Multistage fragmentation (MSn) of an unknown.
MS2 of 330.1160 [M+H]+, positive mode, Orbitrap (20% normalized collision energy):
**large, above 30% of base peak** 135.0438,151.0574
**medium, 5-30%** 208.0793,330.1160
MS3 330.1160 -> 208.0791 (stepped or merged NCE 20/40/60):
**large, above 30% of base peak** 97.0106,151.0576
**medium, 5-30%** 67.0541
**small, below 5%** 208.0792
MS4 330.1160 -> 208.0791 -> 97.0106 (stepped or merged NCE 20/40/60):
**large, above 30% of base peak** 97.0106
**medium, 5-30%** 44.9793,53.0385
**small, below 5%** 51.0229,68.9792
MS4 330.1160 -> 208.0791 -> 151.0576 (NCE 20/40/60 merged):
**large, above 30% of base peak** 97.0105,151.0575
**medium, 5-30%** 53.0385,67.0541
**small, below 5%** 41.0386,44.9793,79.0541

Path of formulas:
C18H20NO3S+ -(C7H6O2)-> C11H14NOS+ -(C6H9NO)-> C5H5S+
C18H20NO3S+ -(C7H6O2)-> C11H14NOS+ -(C2H3NO)-> C9H11S+
Provide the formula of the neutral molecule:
C18H19NO3S
Which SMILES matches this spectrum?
O=C(NCc1ccc2c(c1)OCO2)C1(c2cccs2)CCCC1
